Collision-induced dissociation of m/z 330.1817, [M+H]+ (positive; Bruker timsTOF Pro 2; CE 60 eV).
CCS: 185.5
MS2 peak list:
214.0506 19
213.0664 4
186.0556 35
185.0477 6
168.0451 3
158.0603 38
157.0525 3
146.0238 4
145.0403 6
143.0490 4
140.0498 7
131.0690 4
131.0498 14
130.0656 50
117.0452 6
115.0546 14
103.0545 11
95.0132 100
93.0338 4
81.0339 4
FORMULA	C18H23N3O3
GROUPS	amide; tertiary amine; benzene ring; furan
SMILES	CCN(CC)CCNC(=O)c1cccc(NC(=O)c2ccco2)c1
NAME	N-(3-{[2-(diethylamino)ethyl]carbamoyl}phenyl)furan-2-carboxamide
